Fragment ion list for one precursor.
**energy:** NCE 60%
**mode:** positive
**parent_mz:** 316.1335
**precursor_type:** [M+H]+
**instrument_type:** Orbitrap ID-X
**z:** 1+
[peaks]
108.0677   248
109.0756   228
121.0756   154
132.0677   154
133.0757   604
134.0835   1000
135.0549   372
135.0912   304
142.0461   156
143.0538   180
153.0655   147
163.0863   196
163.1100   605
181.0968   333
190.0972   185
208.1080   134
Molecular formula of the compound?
C13H21N3O4S
Top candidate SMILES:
CCCS(=O)(=O)N1CCCC(c2nc(C(=O)O)c(C)[nH]2)C1
